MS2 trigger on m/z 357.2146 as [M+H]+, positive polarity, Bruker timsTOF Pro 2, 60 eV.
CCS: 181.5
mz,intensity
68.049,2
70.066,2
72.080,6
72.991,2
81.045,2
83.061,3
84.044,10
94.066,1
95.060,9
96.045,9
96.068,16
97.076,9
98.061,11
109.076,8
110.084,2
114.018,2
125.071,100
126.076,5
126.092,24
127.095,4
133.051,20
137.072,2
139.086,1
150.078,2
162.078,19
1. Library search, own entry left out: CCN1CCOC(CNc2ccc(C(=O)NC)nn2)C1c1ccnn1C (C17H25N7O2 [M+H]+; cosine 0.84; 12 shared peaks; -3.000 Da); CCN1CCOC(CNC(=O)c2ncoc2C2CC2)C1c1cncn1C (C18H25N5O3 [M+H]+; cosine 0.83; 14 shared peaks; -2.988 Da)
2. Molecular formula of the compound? C17H24N8O
3. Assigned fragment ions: 162.078 C7H8N5+; 133.051 C6H5N4+; 126.092 C7H12NO+; 125.071 C6H9N2O+; 98.061 C5H8NO+; 96.068 C5H8N2+; 95.060 C5H7N2+; 84.044 C4H6NO+
4. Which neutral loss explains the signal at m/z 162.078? C10H17N3O
5. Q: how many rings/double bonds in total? 10
6. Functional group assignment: tertiary amine, morpholine, imidazole, pyrazole, pyrimidine
7. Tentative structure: CCN1CCOC(CNc2ncnc3c2cnn3C)C1c1cncn1C
